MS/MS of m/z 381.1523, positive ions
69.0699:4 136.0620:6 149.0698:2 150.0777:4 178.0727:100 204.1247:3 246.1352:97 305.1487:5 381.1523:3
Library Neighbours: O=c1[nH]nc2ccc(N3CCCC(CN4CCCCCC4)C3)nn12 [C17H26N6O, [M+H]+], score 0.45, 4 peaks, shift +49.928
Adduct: [M+H]+
Candidate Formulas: C15H26ClFN4O2S (+0.3 ppm), C14H28Cl2F2N2O3 (+1.4 ppm), C15H20N6O6 (+1.6 ppm), C12H24ClF3N4O4 (+3.2 ppm), C10H21ClN10O4 (+3.8 ppm); 57 CHNOPSFCl formulas within 5 ppm
Formula: C15H20N6O6
Class: Nucleosides, nucleotides, and analogues > Purine nucleosides
Smiles: O=[N+]([O-])OCC1OC(n2cnc3c(NC4CCCC4)ncnc32)C(O)C1O
Name: Trabodenoson
Instrument: Orbitrap ID-X
Collision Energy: NCE 15/20/60 merged
